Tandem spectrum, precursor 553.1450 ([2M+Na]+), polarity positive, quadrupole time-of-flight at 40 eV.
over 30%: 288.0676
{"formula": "C13H15NO3S", "fragments": "288.0676 C13H15NNaO3S+"}
